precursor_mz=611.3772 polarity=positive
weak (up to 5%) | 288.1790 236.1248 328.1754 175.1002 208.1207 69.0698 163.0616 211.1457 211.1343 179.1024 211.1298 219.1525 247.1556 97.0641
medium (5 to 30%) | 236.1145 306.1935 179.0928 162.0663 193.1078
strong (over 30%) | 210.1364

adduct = [2M+H]+
formula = C15H23N5O2
smiles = CNC(=O)c1nc(C2CCN(C(=O)CC3CC3C)CC2)n[nH]1
instrument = Bruker timsTOF Pro 2
collision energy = 60 eV
ccs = 236.2
